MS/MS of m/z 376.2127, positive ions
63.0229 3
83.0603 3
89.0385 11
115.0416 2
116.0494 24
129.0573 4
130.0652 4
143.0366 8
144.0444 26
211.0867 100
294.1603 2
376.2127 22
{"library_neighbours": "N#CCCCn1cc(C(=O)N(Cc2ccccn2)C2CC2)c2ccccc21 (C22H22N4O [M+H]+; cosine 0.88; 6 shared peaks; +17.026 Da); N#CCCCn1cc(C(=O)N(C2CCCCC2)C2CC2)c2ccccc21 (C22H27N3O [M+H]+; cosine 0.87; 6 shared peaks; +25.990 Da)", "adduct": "[M+H]+", "neutral_mass": "375.2059", "candidate_formulas": "C22H25N5O (-1.3 ppm), C13H31ClFN5O4 (+1.5 ppm), C21H29NO5 (+2.3 ppm), C16H30ClN5O3 (+4.5 ppm); 21 CHNOPSFCl formulas within 5 ppm", "formula": "C22H25N5O", "precursor_ion": "C22H26N5O+", "fragments": "211.0867 C13H11N2O+; 144.0444 C9H6NO+; 143.0366 C9H5NO+; 130.0652 C9H8N+; 116.0494 C8H6N+", "diagnostic_ions": "130.0652 = indolylmethyl (quinolinium)", "groups": "amide; nitrile; benzene ring; indole; piperidine; imidazole", "smiles": "Cc1cncn1C1CCN(C(=O)c2cn(CCCC#N)c3ccccc23)CC1", "instrument": "Orbitrap ID-X, MSn scans merged into one pseudo-MS2", "collision_energy": "stepped or merged NCE 20/30/40/60"}
